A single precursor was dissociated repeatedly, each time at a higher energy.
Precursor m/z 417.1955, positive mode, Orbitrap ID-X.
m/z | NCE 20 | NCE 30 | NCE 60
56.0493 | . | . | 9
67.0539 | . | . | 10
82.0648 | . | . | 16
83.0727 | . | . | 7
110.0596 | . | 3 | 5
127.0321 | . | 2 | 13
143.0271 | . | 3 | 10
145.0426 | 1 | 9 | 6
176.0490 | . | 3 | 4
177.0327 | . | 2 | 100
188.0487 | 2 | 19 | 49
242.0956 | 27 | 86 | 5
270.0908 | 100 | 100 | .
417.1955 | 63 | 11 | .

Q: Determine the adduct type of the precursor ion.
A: [M+H]+
Q: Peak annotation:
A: 270.0908 C11H16N3O3S+, 242.0956 C10H16N3O2S+, 188.0487 C6H10N3O2S+, 82.0648 C5H8N+
Q: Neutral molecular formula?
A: C21H28N4O3S
Q: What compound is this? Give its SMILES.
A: n1(CC)cnc(S(=O)(=O)N2CCC(C(=O)Nc3cccc4c3CCCC4)CC2)c1
